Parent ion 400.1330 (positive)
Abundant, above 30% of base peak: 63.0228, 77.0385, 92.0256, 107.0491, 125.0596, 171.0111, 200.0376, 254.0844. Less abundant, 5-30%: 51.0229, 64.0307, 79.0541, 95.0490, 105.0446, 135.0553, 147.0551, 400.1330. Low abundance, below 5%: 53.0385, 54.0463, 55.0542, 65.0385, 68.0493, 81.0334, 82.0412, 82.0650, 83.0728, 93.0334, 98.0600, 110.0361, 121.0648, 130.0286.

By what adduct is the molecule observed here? [M+H]+. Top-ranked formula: C20H21N3O4S. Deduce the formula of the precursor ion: C20H22N3O4S+. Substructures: methoxy; sulfonamide; benzene ring; piperidine; pyrimidine. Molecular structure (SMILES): COc1cccc(S(=O)(=O)N2CCCC(n3cnc4ccccc4c3=O)C2)c1. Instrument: Orbitrap ID-X, MSn scans merged into one pseudo-MS2. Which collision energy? stepped or merged NCE 20/30/40/60.
